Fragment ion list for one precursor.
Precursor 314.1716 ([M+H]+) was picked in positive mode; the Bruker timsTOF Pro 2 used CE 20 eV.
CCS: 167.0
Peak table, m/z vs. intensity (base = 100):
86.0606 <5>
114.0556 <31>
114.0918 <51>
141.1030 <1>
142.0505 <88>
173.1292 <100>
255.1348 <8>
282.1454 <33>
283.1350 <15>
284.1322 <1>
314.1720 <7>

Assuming [M+H]+, subtracting the adduct gives 314.1716 - 1.0073 = 313.1643 Da for the neutral.
Accurate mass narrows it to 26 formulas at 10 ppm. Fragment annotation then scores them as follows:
C14H23N3O5 +1.8 ppm, 95%
C12H25F2N3O2S +2.5 ppm, 95%
C9H24ClN7O3 +4.5 ppm, 59%
C12H20FN7O2 -6.2 ppm, 56%
C13H24N5O2P -7.8 ppm, 56%
Equal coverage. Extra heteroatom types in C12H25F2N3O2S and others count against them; C14H23N3O5 stands (+1.8 ppm, RDBE 5).
Product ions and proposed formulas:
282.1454 C13H20N3O4+, loss of methanol (CH4O)
173.1292 C8H17N2O2+, loss of C6H7NO3
142.0505 C6H8NO3+, loss of C8H16N2O2
114.0918 C6H12NO+, loss of C8H12N2O4
114.0556 C5H8NO2+, loss of C9H16N2O3
Substructures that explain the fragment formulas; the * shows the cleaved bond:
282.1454 *CC1(C(=O)NC)CCCN1C(=O)CN1CCOCC1=O
173.1292 *N1CCCC1(COC)C(=O)NC
142.0505 *C(=O)CN1CCOCC1=O
114.0918 *N1CCCC1(*)COC
With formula C14H23N3O5, the structure that explains the spectrum is CNC(=O)C1(COC)CCCN1C(=O)CN1CCOCC1=O.
